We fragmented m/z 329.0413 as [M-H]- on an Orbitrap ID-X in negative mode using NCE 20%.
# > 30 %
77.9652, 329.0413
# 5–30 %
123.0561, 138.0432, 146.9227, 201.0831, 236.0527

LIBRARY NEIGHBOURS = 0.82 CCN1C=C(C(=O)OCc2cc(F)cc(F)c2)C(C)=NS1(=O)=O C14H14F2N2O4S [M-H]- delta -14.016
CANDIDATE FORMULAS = C13H12F2N2O4S (0.0 ppm), C10H11ClN6O5 (+1.9 ppm), C8H13ClF2N6O2S (+2.6 ppm), C13H10ClF3N4O (-2.9 ppm), C7H15Cl2F3N4O3 (+3.8 ppm); 53 CHNOPSFCl formulas within 5 ppm
FORMULA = C13H12F2N2O4S
NAME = 2,5-DIFLUOROBENZYL 2,5-DIMETHYL-2H-1,2,6-THIADIAZINE-4-CARBOXYLATE 1,1-DIOXIDE
SMILES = CC1=NS(=O)(=O)N(C)C=C1C(=O)OCc1cc(F)ccc1F
